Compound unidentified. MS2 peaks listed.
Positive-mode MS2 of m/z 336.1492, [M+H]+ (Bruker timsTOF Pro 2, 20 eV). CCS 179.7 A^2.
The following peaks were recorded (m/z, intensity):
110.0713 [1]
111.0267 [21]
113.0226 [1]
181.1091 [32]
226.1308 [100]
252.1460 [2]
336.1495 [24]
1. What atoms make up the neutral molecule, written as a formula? C15H21N5O2S
2. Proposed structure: CC(NC(=O)CN1CCOC(c2nncn2C)C1)c1cccs1
